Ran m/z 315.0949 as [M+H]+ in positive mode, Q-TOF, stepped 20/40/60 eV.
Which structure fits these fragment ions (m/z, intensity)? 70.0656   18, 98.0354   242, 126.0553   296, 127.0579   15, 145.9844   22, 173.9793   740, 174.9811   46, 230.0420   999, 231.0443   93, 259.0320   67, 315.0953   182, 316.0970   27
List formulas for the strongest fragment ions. 230.0420 C8H12N3OS2+; 173.9793 C4H4N3OS2+; 126.0553 C6H8NO2+
Can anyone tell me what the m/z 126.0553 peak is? C6H8NO2+
Which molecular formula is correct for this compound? C12H18N4O2S2
Which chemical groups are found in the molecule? amide; imide; thioether
2D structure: CC(C)(C)Nc1nnc(SCC(=O)N2CCCC2=O)s1
